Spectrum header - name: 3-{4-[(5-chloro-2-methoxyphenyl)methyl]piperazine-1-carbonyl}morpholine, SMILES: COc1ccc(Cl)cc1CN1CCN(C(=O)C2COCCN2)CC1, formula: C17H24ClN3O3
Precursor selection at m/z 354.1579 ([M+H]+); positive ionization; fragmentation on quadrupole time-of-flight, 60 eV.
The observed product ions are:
intense, > 30 %: m/z 125.016 [C7H6Cl+]
moderate, 5–30 %: m/z 86.061 [C4H8NO+], 89.040 [C7H5+], 91.055 [C7H7+], 99.001 [C5H4Cl+], 155.027 [C8H8ClO+]
faint, ≤ 5 %: m/z 127.032 [C7H8Cl+]
